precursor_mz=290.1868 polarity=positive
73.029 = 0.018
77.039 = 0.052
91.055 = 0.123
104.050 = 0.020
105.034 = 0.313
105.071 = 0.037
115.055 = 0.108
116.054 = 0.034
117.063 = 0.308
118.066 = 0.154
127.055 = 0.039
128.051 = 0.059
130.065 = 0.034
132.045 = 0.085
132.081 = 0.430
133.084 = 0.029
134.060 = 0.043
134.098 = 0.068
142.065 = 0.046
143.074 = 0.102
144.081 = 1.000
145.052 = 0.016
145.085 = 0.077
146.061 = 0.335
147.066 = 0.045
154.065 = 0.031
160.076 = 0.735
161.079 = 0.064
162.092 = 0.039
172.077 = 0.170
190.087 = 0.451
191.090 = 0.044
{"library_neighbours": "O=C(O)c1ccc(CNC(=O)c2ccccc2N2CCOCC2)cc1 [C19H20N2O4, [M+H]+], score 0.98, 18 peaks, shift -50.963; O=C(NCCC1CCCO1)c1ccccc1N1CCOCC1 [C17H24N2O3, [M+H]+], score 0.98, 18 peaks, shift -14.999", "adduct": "[M+H]+", "formula": "C16H23N3O2", "rdbe": "7", "smiles": "NC1CCCN(C(=O)c2ccccc2N2CCOCC2)C1", "instrument": "Bruker timsTOF Pro 2", "collision_energy": "40 eV", "ccs": "163.3"}
